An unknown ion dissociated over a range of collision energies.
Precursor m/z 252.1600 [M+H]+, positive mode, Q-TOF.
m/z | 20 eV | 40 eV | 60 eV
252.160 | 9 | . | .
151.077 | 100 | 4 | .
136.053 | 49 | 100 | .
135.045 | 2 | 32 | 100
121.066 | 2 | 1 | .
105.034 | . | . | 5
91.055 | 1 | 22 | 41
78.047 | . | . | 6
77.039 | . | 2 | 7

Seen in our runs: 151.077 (C9H11O2+) tops the low-energy scan, 135.045 (C8H7O2+) tops the high-energy scan.
Q: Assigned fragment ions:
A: 151.077 C9H11O2+; 136.053 C8H8O2+; 135.045 C8H7O2+; 91.055 C7H7+
Q: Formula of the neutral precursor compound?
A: C14H21NO3
Q: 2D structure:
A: COc1cccc(CNC2CCCOC2)c1OC
